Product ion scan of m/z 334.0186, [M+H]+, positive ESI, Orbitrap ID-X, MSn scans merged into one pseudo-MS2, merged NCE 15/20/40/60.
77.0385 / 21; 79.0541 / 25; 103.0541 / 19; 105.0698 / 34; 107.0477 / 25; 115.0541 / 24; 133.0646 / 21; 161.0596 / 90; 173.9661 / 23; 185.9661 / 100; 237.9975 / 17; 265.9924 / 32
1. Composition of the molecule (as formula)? C14H12BrN3O2
2. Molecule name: N-[2,2-Bis(furan-2-yl)ethyl]-5-bromopyrimidin-2-amine
3. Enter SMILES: Brc1cnc(NCC(c2ccco2)c2ccco2)nc1
